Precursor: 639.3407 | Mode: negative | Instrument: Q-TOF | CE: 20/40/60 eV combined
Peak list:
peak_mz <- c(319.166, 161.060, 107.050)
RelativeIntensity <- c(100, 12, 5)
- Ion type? [2M-H]-
- What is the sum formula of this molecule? C17H24N2O4
- SMILES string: C(=O)(O)CCN1CCN(C(=O)C(C)Oc2ccccc2C)CC1
